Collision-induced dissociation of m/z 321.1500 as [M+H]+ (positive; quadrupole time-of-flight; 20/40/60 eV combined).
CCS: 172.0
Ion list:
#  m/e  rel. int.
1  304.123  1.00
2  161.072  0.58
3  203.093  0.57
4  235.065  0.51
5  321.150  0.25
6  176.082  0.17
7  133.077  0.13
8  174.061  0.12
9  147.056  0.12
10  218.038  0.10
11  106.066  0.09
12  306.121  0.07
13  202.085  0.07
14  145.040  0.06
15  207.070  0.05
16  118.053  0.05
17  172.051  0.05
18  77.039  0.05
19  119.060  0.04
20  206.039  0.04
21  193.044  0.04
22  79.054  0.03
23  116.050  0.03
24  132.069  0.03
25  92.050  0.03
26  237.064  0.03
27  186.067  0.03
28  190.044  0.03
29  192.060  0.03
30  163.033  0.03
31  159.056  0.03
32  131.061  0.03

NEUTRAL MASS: 320.1419
FORMULA: C14H20N6OS
RDBE: 8
GROUPS: amide, aniline nitrogen, pyrazole
SMILES: CC(C)c1nsc(NCC2CCn3ncc(C(N)=O)c3C2)n1
